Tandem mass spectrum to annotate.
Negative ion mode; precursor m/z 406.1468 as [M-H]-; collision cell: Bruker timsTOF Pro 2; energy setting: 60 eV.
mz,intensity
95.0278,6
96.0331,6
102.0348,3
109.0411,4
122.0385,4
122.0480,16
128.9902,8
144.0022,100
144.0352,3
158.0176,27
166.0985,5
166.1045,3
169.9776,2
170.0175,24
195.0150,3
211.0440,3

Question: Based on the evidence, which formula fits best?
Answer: C19H23ClFN5O2
Question: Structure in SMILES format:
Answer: C1C(NC(=O)N2CCC(c3nc(C)no3)CC2)CCN1c1ccc(Cl)c(F)c1
